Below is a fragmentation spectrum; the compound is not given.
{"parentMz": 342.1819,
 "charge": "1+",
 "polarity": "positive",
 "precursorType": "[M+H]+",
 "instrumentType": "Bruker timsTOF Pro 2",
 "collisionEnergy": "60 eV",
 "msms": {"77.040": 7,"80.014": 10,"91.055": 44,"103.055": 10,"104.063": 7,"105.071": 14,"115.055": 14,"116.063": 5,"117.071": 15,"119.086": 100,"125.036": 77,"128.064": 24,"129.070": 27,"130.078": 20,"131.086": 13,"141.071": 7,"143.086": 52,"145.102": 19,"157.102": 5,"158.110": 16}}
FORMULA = C19H23N3O3
SMILES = Cc1cccc(C2CCCCN2C(=O)Cn2cc(C(=O)O)cn2)c1C
